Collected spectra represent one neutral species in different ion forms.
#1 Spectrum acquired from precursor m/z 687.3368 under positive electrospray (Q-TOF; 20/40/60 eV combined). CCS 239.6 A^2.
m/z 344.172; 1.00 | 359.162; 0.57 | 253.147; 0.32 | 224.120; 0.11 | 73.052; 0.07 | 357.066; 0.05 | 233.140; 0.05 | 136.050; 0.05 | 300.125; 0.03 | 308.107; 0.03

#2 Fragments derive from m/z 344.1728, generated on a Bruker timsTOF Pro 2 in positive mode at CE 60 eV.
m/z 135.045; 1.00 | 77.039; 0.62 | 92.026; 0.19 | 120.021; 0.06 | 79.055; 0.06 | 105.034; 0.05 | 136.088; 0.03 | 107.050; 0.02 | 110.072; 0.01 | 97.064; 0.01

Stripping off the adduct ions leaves 343.1648 from 687.3368 as [2M+H]+; 343.1655 from 344.1728 as [M+H]+.
Formula: C17H21N5O3
Fragments: from the [M+H]+ precursor, 135.045 C8H7O2+, 105.034 C7H5O+, 79.055 C6H7+, 77.039 C6H5+
Smiles: COc1ccccc1C(=O)NCC(=O)NC1CCc2nnc(C)n2C1
